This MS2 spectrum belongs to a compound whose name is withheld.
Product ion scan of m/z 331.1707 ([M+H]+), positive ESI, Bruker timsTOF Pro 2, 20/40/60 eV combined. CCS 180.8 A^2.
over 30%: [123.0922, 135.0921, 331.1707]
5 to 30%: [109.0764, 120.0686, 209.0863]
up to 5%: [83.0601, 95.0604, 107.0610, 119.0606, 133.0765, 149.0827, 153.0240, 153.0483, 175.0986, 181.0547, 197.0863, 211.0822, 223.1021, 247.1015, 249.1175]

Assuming [M+H]+, what neutral mass results? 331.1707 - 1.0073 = 330.1634 Da.
The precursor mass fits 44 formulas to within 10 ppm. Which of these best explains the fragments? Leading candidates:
C13H23FN6OS -1.2 ppm, 94%
C17H28Cl2N2 +1.4 ppm, 91%
C16H22N6S +2.3 ppm, 95%
C15H27ClN4S -3.2 ppm, 92%
C13H26N6S2 -7.9 ppm, 92%
Tie-break: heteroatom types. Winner C16H22N6S (+2.3 ppm, RDBE 9); runner-up C13H23FN6OS needs more element kinds.
Fragment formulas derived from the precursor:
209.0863 C9H13N4S+, loss of C7H10N2
181.0547 C7H9N4S+, loss of C9H14N2
135.0921 C8H11N2+, loss of C8H12N4S
123.0922 C7H11N2+, loss of C9H12N4S
120.0686 C7H8N2+, loss of C9H15N4S
119.0606 C7H7N2+, loss of C9H16N4S
109.0764 C6H9N2+, loss of C10H14N4S
Which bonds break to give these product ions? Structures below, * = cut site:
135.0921 *CCC(C*)c1nccn1C
Our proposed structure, Cn1ccnc1C1CCN(c2cc(N3CCSCC3)ncn2)C1, matches the formula C16H22N6S.
